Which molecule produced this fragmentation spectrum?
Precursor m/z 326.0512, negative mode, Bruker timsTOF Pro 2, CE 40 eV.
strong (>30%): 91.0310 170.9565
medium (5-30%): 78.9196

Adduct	[M-H]-
Neutral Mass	327.0582
Precursor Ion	C13H17BrN3O2-
Fragments	170.9565 C5H4BrN2-, 91.0310 C5H3N2-, 78.9196 Br-
Diagnostic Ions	78.9196 = bromide
Formula	C13H18BrN3O2
Rdbe	6
Groups	urea, pyridine, aryl bromide
Smiles	CC1(C)CC(NC(=O)Nc2ccncc2Br)CCO1
Name	1-(3-bromopyridin-4-yl)-3-(2,2-dimethyloxan-4-yl)urea
